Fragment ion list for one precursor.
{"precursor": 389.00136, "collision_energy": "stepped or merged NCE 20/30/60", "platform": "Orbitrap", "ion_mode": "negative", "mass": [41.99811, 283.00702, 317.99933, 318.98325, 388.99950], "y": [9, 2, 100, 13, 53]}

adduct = [M-H]-
formula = C17H9Cl2FN4O2
smiles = N#CC(c1ccc(F)cc1)c1c(Cl)cc(-n2ncc(=O)[nH]c2=O)cc1Cl
name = Letrazuril
